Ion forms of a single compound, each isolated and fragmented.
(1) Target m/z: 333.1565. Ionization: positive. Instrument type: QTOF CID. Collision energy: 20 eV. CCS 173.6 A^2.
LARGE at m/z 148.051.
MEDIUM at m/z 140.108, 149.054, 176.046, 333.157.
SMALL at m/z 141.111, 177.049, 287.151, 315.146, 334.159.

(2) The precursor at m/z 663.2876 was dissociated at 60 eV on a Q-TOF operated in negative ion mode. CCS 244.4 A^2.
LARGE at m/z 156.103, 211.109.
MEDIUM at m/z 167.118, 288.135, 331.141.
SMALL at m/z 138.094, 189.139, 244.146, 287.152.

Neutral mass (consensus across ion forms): 332.1492 from 333.1565 as [M+H]+, 332.1474 from 663.2876 as [2M-H]-
1. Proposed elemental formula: C16H20N4O4
2. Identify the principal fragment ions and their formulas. from the [M+H]+ precursor, 176.046 C8H6N3O2+; 148.051 C7H6N3O+; 140.108 C8H14NO+
3. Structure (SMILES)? O=C(O)CCC1CCCCN1C(=O)Cn1nc2ccccn2c1=O
